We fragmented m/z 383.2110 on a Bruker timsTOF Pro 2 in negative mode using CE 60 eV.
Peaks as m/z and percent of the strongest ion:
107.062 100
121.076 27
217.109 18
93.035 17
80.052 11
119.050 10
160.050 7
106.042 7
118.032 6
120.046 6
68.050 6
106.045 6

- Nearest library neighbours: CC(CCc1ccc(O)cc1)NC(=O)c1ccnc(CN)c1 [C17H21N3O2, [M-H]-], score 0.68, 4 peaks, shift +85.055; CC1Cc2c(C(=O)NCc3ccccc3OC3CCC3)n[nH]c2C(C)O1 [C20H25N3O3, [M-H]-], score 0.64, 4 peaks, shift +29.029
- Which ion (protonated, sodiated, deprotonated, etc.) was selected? [M-H]-
- Candidate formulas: C12H30FN8O3P (+5.3 ppm), C20H36Cl2F2 (+5.4 ppm), C21H28N4O3 (+5.6 ppm), C11H26F2N10O3 (+6.6 ppm), C14H31F2N6O2P (-8.2 ppm); 58 CHNOPSFCl formulas within 10 ppm
- Composition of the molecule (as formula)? C21H28N4O3
- Please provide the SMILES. COc1ccccc1CN1CCN(C(=O)c2n[nH]c3c2CC(C)OC3C)CC1
